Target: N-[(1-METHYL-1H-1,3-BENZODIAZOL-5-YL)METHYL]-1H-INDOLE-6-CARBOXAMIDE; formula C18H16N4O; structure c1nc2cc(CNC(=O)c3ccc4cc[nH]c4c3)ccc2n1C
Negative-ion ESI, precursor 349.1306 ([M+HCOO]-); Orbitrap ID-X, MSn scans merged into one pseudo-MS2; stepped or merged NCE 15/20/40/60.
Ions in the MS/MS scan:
41.9983 / 8;
44.9977 / 14;
114.0350 / 2;
115.0428 / 26;
116.0505 / 79;
141.0460 / 3;
159.0562 / 9;
303.1249 / 100
